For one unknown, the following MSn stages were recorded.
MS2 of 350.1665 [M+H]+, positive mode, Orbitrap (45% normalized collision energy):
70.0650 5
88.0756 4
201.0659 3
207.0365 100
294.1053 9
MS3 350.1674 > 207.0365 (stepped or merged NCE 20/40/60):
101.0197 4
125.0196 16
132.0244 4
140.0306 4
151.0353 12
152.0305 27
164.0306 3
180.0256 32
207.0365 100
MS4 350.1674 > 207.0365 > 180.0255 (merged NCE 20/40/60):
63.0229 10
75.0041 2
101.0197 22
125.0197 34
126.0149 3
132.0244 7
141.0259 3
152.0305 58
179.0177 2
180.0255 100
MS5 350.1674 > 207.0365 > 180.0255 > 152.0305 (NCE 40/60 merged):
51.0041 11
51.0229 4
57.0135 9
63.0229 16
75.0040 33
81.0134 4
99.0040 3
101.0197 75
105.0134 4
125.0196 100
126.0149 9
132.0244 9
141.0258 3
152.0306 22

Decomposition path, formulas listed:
C18H22F2N3O2+ -(C8H17NO)-> C10H5F2N2O+ -(CHN)-> C9H4F2NO+ -(CO)-> C8H4F2N+
1. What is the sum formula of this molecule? C18H21F2N3O2
2. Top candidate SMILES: CC1(O)CN(C(=O)c2cn(C(C)(C)C)nc2-c2ccc(F)cc2F)C1
